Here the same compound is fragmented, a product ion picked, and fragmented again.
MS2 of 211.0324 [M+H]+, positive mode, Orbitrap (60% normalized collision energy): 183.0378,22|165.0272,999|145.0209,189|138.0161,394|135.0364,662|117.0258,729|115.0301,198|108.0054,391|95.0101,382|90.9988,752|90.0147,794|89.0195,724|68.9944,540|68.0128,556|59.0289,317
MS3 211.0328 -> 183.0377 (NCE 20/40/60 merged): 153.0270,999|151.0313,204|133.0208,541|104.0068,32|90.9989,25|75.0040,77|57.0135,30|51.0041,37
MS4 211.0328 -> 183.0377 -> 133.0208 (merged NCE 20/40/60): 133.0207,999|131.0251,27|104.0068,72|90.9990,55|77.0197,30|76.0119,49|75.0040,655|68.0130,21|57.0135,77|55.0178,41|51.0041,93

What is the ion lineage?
C6H6F3N2O3+ -(CO)-> C5H6F3N2O2+ -(CH3FO)-> C4H3F2N2O+
{"formula": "C6H5F3N2O3", "name": "2-[5-oxo-3-(trifluoromethyl)-4,5-dihydro-1H-pyrazol-1-yl]acetic acid", "smiles": "O=C(O)CN1N=C(C(F)(F)F)CC1=O"}
